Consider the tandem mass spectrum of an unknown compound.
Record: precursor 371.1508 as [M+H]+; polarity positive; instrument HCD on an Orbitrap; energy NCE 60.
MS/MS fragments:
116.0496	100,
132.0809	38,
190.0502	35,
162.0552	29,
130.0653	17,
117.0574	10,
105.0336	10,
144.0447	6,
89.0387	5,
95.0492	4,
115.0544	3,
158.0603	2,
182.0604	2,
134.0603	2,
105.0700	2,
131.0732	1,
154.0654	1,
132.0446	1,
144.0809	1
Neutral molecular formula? C22H18N4O2
Annotation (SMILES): O=C(c1coc(-c2ccccc2)n1)N1CC(n2cccn2)Cc2ccccc21
